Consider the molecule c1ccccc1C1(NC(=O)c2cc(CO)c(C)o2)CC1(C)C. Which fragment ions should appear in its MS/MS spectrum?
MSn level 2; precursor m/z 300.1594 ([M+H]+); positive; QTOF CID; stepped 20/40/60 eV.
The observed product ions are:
TALL, > 30 %:
139.040 [C7H7O3+]
MEDIUM, 5–30 %:
121.029 [C7H5O2+] 145.102 [C11H13+]
SHORT, ≤ 5 %:
91.055 [C7H7+] 93.034 [C6H5O+] 156.066 [C7H10NO3+] 244.098 [C14H14NO3+] 300.159 [C18H22NO3+]
